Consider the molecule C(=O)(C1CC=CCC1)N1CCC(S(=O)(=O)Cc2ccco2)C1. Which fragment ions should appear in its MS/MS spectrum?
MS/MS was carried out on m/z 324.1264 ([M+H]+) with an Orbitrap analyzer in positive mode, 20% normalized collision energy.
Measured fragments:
- DOMINANT, over 30%: 81.0333,216.0689,324.1264
- INTERMEDIATE, 5 to 30%: 79.0210,81.0696,179.1305
- MINOR, up to 5%: 109.0645,136.0425,171.0440,178.1225,211.1203
